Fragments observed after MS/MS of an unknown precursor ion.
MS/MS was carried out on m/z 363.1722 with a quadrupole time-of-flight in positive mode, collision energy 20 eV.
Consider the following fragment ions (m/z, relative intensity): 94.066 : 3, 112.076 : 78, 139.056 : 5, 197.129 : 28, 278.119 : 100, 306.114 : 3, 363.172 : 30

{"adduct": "[M+H]+", "neutral_mass": "362.1642", "precursor_ion": "C19H24FN2O4+", "fragments": "278.119 C15H17FNO3+; 139.056 C8H8FO+; 112.076 C6H10NO+", "formula": "C19H23FN2O4", "rdbe": "9", "groups": "amide; methoxy; benzene ring; pyrrolidine; aryl fluoride", "smiles": "COc1ccc(CC(=O)N2C(C(=O)NC3CC3)CC3OCCC32)c(F)c1"}
